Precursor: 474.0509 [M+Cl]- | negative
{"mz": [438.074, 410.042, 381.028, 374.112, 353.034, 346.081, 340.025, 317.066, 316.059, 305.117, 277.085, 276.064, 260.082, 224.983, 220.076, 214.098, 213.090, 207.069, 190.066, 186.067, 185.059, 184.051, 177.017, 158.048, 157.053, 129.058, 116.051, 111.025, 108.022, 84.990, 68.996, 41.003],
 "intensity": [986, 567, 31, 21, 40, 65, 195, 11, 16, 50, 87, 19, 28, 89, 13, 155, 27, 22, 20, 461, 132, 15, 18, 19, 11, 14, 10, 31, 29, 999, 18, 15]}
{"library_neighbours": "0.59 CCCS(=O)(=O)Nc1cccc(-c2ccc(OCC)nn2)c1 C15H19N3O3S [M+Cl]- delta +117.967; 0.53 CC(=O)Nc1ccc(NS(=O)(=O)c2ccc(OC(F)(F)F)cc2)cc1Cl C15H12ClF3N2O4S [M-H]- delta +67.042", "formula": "C19H16F3N3O4S", "neutral_losses": "ClH (hydrogen chloride) to 438.074", "rdbe": "12", "smiles": "CCOc1ccc(-c2cccc(NS(=O)(=O)c3ccc(OC(F)(F)F)cc3)c2)nn1", "name": "N-[3-(6-ethoxypyridazin-3-yl)phenyl]-4-(trifluoromethoxy)benzene-1-sulfonamide", "instrument": "Orbitrap ID-X, MSn scans merged into one pseudo-MS2", "collision_energy": "merged NCE 15/20/40/60"}
